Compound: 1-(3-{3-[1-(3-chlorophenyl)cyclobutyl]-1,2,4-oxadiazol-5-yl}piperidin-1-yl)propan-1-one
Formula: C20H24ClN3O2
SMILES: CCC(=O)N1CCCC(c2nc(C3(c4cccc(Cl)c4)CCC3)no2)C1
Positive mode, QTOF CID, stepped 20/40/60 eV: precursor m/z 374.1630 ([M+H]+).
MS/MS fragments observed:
x=84.082 y=22 C5H10N+
x=102.047 y=7 C8H6+
x=112.076 y=27 C6H10NO+
x=115.055 y=10 C9H7+
x=125.016 y=25 C7H6Cl+
x=128.063 y=9 C10H8+
x=129.070 y=40 C10H9+
x=130.078 y=62 C10H10+
x=137.016 y=29 C8H6Cl+
x=140.108 y=7 C8H14NO+
x=154.098 y=4 C7H12N3O+
x=155.072 y=5
x=165.047 y=75 C10H10Cl+
x=168.102 y=26
x=179.038 y=5 C9H8ClN2+
x=190.042 y=20
x=207.069 y=5 C11H12ClN2+
x=208.055 y=5
x=318.138 y=21 C17H21ClN3O+
x=374.164 y=100 C20H25ClN3O2+
